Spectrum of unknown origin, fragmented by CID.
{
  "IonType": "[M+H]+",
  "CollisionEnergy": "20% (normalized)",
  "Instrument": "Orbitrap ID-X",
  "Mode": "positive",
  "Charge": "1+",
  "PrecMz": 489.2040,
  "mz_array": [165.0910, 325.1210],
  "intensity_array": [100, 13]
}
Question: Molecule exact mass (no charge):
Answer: 488.1972
Question: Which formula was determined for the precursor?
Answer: C26H26FN6O3+
Question: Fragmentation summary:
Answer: 325.1210 C16H14FN6O+, 165.0910 C10H13O2+
Question: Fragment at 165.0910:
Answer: C10H13O2+
Question: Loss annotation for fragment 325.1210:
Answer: C10H12O2
Question: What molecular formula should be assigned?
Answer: C26H25FN6O3
Question: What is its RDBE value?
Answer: 17
Question: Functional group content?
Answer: amide; methoxy; benzene ring; pyrazole; aryl fluoride
Question: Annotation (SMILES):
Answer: COc1ccc(C(C)NC(=O)CCc2nnc3c4cc(-c5ccc(F)cc5)nn4ccn23)cc1OC
